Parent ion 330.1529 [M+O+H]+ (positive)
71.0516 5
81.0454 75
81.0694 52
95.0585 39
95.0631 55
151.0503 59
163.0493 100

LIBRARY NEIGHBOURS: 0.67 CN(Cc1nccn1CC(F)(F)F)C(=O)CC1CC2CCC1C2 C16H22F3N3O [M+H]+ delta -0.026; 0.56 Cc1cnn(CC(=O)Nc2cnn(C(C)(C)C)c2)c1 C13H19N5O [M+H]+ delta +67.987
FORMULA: C14H18F3N5
SMILES: Cn1cc(C2CCCN2Cc2nccn2CC(F)(F)F)cn1
INSTRUMENT: Bruker timsTOF Pro 2
COLLISION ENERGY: 60 eV
CCS: 164.0
